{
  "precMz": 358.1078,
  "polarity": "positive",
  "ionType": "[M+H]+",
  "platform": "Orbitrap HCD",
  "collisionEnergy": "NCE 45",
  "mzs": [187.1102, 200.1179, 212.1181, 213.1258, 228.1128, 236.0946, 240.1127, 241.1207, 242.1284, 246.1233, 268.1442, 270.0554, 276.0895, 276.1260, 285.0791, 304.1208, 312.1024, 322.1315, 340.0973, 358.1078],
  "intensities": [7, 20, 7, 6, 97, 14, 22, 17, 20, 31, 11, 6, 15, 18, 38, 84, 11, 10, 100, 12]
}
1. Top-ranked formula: C16H21Cl2N3O2
2. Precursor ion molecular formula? C16H22Cl2N3O2+
3. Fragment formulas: 340.0973 C16H20Cl2N3O+; 304.1208 C16H19ClN3O+; 276.1260 C15H19ClN3+; 246.1233 C13H16N3O2+; 242.1284 C14H16N3O+; 240.1127 C14H14N3O+; 228.1128 C13H14N3O+; 200.1179 C12H14N3+
4. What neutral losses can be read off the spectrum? H2O (water) to 340.0973
5. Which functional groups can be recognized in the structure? carboxylic acid, aniline nitrogen, benzene ring, imidazole
6. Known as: Bendamustine
7. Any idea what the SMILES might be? Cn1c(CCCC(=O)O)nc2cc(N(CCCl)CCCl)ccc21
